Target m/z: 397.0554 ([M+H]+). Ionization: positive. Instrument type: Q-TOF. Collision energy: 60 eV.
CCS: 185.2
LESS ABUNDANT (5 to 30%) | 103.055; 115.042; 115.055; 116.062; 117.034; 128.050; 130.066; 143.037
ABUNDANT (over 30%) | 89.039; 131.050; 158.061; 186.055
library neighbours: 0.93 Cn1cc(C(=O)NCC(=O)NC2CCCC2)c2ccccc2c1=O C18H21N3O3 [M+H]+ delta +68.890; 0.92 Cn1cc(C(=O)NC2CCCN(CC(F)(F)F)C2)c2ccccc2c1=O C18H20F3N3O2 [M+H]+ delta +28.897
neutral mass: 396.0473
formula: C20H17BrN2O2
fragments: 186.055 C11H8NO2+; 158.061 C10H8NO+; 143.037 C9H5NO+; 103.055 C8H7+; 89.039 C7H5+
smiles: C1(c2ccccc2Br)CC1NC(=O)c1cn(C)c(=O)c2ccccc12
